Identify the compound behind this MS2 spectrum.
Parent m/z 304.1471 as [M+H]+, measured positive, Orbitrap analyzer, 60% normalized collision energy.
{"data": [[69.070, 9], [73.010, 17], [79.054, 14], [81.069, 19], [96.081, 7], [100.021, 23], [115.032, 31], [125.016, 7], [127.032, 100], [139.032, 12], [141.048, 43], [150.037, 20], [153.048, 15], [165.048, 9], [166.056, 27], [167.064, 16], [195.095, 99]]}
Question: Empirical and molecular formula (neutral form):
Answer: C16H21N3OS
Question: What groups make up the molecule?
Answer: aniline nitrogen, pyridine, piperidine, thiazole
Question: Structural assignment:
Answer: O(CC1CCN(c2ncc(C)s2)CC1)c1ncccc1C
